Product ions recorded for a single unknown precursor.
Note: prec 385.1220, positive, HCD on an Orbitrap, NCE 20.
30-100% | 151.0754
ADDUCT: [M+H]+
FORMULA: C20H20N2O4S
SMILES: COc1ccc(CNCc2csc(-c3ccc4c(c3)OCO4)n2)cc1OC
